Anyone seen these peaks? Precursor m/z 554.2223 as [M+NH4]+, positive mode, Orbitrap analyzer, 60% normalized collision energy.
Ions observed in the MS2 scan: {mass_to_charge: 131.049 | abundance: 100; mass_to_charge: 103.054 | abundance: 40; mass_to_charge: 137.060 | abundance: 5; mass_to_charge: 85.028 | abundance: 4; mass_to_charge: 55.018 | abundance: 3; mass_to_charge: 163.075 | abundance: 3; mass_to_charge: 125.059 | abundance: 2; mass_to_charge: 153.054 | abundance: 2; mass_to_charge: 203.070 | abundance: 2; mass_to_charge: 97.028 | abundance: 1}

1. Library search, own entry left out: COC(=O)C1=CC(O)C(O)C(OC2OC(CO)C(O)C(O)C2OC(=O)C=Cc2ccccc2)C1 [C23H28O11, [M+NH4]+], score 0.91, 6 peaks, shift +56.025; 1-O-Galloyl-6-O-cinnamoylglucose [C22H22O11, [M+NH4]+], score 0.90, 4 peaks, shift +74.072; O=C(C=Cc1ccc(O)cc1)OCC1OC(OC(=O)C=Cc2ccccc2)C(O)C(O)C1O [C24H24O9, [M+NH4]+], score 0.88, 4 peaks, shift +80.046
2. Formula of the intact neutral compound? C26H32O12
3. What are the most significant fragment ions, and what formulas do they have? 137.060 C8H9O2+, 131.049 C9H7O+, 103.054 C8H7+, 85.028 C4H5O2+, 55.018 C3H3O+
4. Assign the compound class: Lignans, neolignans and related compounds / Lignan glycosides
5. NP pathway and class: Shikimates and Phenylpropanoids / Lignans / Furofuranoid lignans
6. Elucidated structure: COc1cc(C2OCC3C(c4ccc(OC5OC(CO)C(O)C(O)C5O)c(OC)c4)OCC23O)ccc1O
7. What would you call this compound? 8-Hydroxypinoresinol 4'-glucoside
